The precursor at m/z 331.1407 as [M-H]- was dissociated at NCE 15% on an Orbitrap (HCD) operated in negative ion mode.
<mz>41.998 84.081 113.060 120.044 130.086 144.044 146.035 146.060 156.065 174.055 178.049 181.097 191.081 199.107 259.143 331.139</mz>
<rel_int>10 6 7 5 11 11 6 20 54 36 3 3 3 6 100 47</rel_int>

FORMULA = C16H20N4O4
SMILES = CC(C)CC(NC(=O)C(C)n1nnc2ccccc2c1=O)C(=O)O
